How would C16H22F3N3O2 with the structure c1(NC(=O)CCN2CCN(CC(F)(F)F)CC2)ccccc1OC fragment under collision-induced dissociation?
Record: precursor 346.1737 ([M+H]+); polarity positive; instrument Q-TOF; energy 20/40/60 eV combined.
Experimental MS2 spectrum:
low (<5%): 166.072
mid (5-30%): 70.066 98.084 110.022
high (>30%): 138.053 181.095 346.174
Ion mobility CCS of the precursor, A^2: 185.2
